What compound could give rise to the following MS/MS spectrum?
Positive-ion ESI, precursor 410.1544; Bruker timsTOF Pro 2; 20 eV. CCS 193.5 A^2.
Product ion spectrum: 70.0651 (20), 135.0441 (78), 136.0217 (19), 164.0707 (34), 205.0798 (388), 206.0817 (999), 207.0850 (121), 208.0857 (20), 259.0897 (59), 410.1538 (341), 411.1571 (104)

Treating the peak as [M+H]+ leaves a neutral of 410.1544 - 1.0073 = 409.1471 Da.
Within 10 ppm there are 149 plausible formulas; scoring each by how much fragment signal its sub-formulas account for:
C17H18F3N7O2 -0.7 ppm, 94%
C12H24N7O7P -0.9 ppm, 94%
C22H23N3O3S +2.7 ppm, 94%
Fragment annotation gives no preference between C22H23N3O3S and C17H18F3N7O2; C22H23N3O3S is the formula (+2.7 ppm, RDBE 13).
Here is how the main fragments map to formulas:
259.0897 C14H15N2OS+, loss of C8H9NO2
206.0817 C11H12NO3+, loss of C11H12N2S
205.0798 C11H13N2S+, loss of C11H11NO3
164.0707 C9H10NO2+, loss of C13H14N2OS
135.0441 C8H7O2+, loss of C14H17N3OS; methylenedioxybenzyl or methoxybenzoyl
Substructures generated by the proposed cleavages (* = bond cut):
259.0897 *CCC(=O)N1CCCC1c1nc2ccccc2s1
206.0817 *C(=O)CCNC(=O)c1ccccc1OC
205.0798 *N1CCCC1c1nc2ccccc2s1
164.0707 *CNC(=O)c1ccccc1OC
This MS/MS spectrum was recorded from COc1ccccc1C(=O)NCCC(=O)N1CCCC1c1nc2ccccc2s1, which has the formula C22H23N3O3S.
